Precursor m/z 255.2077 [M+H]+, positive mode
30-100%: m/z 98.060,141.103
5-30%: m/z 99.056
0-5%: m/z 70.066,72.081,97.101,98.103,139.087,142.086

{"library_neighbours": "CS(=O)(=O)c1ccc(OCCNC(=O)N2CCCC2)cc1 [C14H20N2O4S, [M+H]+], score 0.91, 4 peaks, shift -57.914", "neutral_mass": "254.1994", "formula": "C14H26N2O2", "precursor_ion": "C14H27N2O2+", "fragments": "141.103 C7H13N2O+, 99.056 C4H7N2O+, 98.060 C5H8NO+", "groups": "urea, pyrrolidine", "smiles": "CC1CCCCC1OCCNC(=O)N1CCCC1", "instrument": "Bruker timsTOF Pro 2", "collision_energy": "60 eV", "ccs": "162.4"}
